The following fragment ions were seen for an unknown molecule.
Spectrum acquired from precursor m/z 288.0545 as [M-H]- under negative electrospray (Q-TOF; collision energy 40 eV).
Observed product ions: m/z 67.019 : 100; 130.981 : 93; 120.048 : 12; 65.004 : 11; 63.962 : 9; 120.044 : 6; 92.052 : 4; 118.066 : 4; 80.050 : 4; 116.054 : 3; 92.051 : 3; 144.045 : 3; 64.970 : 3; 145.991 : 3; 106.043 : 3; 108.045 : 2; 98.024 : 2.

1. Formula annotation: C11H15NO6S
2. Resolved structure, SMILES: OC(=O)C1(COC)CCCN1S(=O)(=O)c1ccco1
